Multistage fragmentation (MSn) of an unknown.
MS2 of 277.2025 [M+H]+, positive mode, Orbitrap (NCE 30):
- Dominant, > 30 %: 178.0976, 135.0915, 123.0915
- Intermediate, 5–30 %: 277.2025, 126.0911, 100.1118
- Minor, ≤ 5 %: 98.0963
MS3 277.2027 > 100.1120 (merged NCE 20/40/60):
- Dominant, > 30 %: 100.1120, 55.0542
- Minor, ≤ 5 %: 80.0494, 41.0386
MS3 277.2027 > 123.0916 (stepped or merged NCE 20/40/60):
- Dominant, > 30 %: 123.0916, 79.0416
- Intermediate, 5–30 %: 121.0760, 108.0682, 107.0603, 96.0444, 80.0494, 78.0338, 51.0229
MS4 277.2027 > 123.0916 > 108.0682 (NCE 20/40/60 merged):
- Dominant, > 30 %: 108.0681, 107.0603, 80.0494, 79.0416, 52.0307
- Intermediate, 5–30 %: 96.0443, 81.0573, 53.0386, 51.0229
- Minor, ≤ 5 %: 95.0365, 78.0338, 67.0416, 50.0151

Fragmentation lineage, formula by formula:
C15H25N4O+ -(C9H11N3O)-> C6H14N+
C15H25N4O+ -(C8H14N2O)-> C7H11N2+ -(CH3)-> C6H8N2+
Q: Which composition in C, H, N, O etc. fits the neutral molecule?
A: C15H24N4O
Q: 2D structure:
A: CN(C)c1ncccc1CNC(=O)N1CCCCCC1
